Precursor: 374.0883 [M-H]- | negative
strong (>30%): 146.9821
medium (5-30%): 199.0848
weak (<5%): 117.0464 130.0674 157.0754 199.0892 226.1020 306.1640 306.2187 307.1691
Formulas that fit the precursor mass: C19H16ClF2N3O (+1.5 ppm), C10H21N3O10S (+2.2 ppm), C11H14FN7O7 (+4.5 ppm), C9H19ClF5N5OS (+9.8 ppm); 130 CHNOPSFCl formulas within 10 ppm. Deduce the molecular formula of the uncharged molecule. C19H16ClF2N3O. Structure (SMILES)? Cc1ccc(C)c(-n2ncc(NC(=O)c3cc(F)c(F)cc3Cl)c2C)c1. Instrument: Bruker timsTOF Pro 2. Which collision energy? 40 eV. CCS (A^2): 201.4.
